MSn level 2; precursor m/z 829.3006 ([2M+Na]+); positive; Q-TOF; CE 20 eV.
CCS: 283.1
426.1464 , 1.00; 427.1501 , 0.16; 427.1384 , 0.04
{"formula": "C20H25N3O4S"}
